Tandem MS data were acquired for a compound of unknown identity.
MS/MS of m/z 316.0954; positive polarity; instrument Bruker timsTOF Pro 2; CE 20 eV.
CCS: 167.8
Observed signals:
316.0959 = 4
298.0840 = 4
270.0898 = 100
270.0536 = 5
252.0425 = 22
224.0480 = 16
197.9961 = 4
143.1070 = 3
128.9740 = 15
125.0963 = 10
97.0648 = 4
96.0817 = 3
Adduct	[M+H]+
Neutral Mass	315.0874
Fragments	270.0898 C13H17ClNO3+, 252.0425 C12H11ClNO3+, 224.0480 C11H11ClNO2+
Formula	C14H18ClNO5
Smiles	CCOC1CC(NC(=O)c2ccc(Cl)o2)(C(=O)O)C1(C)C
